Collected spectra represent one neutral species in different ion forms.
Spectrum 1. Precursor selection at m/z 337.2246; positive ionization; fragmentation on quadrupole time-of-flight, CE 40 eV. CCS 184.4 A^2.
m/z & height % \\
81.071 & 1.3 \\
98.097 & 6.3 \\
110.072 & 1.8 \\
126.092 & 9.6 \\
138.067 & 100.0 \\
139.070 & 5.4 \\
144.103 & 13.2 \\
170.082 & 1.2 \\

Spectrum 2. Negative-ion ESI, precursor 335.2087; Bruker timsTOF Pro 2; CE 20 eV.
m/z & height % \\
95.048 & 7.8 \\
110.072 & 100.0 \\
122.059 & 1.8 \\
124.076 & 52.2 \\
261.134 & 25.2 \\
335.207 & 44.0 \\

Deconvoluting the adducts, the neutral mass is 336.2173 from 337.2246 as [M+H]+, 336.2160 from 335.2087 as [M-H]-.
Q: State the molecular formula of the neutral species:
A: C17H28N4O3
Q: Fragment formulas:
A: from the [M+H]+ precursor, 144.103 C7H14NO2+, 138.067 C6H8N3O+, 126.092 C7H12NO+, 98.097 C6H12N+
Q: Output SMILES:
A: Cc1cc(NC(=O)N2CC(C(=O)OC(C)(C)C)CCC2C)n(C)n1
